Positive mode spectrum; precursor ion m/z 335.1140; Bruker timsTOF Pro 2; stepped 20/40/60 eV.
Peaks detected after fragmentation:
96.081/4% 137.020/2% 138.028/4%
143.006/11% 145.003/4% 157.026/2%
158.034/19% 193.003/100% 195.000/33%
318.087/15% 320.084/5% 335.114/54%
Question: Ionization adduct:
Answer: [M+H]+
Question: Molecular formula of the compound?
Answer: C15H18ClF3N2O
Question: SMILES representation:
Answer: NC(=O)CC1CCCN(Cc2ccc(Cl)c(C(F)(F)F)c2)C1
